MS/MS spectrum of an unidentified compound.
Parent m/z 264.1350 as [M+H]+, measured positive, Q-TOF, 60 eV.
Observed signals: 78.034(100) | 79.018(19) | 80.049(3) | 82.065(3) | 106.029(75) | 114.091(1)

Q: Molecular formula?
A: C13H17N3O3
Q: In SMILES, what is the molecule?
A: COCC1(C(N)=O)CCCN1Cc1ccc(C#N)o1
